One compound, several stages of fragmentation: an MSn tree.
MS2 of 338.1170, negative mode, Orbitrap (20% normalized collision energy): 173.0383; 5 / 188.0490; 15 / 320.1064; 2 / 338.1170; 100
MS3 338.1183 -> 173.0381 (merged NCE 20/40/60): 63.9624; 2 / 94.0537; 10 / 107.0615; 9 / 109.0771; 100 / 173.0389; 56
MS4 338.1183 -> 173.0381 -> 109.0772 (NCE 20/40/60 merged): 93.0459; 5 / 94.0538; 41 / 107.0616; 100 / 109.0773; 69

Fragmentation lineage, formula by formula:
C15H20N3O4S- -(C9H11NO2)-> C6H9N2O2S- -(O2S)-> C6H9N2-
How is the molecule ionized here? [M-H]-. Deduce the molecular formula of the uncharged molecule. C15H21N3O4S. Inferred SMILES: S(=O)(=O)(NCC1(O)CCCc2occc21)c1c(C)nn(C)c1C.
